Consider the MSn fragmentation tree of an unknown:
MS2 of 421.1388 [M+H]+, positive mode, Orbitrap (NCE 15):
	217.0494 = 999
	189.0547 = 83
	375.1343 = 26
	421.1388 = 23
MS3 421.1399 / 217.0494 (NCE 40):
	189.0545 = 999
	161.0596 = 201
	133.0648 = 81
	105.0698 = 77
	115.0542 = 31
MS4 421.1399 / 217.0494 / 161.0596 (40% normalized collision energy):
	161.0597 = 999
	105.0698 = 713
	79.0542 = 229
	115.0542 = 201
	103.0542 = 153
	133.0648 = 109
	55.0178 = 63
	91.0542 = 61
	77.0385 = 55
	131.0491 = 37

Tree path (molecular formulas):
C23H21N2O6+, minus C11H12N2O2 gives C12H9O4+, minus C2O2 gives C10H9O2+
Formula: C23H20N2O6
Name: EiM07-20340
Smiles: Cc1c(CC(=O)NC(Cc2c[nH]c3ccccc23)C(=O)O)c(=O)oc2cc(O)ccc12
